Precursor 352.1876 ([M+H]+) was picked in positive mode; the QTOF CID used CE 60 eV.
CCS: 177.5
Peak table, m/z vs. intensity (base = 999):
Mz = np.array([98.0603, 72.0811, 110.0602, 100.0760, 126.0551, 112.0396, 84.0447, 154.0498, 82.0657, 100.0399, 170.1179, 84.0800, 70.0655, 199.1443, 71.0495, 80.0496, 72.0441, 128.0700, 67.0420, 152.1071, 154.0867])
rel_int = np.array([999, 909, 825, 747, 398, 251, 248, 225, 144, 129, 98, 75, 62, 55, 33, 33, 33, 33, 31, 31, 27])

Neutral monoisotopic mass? 351.1794
Molecular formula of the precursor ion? C17H26N3O5+
Main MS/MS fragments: 154.0498 C7H8NO3+; 126.0551 C6H8NO2+; 112.0396 C5H6NO2+; 110.0602 C6H8NO+; 100.0760 C5H10NO+; 98.0603 C5H8NO+; 84.0447 C4H6NO+; 72.0811 C4H10N+
Fragment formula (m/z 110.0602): C6H8NO+
Seeing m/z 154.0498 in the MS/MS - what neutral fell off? C10H18N2O2
Any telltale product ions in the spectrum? 84.0800 = tetrahydropyridinium (piperidine type)
Which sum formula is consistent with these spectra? C17H25N3O5
Degrees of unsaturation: 7
Which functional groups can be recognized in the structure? amide, imide, alcohol, piperidine, pyrrolidine
Q: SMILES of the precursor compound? O=C(CCN1C(=O)CCC1=O)N1CCCC(O)(C(=O)N2CCCC2)C1
